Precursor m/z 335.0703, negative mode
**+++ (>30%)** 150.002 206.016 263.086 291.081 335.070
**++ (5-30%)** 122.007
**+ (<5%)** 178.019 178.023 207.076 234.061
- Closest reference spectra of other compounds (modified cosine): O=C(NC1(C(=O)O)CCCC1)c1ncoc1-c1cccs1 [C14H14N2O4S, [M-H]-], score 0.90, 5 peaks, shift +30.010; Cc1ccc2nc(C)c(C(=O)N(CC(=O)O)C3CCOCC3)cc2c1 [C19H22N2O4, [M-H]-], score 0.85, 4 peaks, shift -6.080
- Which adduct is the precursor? [M-H]-
- Uncharged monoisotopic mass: 336.0780
- What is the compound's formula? C15H16N2O5S
- Major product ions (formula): 291.081 C14H15N2O3S-; 263.086 C13H15N2O2S-; 206.016 C9H6N2O2S-; 150.002 C7H4NOS-; 122.007 C6H4NS-
- Candidate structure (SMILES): O=C(O)CN(C(=O)c1ncoc1-c1cccs1)C1CCOCC1
- MS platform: Bruker timsTOF Pro 2
- CE: 20 eV
- Collision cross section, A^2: 188.2
